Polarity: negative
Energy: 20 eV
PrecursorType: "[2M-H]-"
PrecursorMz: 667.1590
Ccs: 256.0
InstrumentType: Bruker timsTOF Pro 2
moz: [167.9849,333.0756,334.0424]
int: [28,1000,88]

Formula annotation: C11H13F3N6OS. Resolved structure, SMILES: n1(CC(C)C)cc(NC(=O)Nc2nnc(C(F)(F)F)s2)cn1.
